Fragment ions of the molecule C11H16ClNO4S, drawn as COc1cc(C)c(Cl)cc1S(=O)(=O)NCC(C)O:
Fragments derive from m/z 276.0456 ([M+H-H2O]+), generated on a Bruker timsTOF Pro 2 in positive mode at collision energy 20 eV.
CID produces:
91.0545/19
119.0499/8
125.0157/24
127.0316/32
143.0262/3
153.0214/2
155.0262/23
171.0212/34
202.9930/5
218.9887/100
276.0474/3
Collision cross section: 157.7
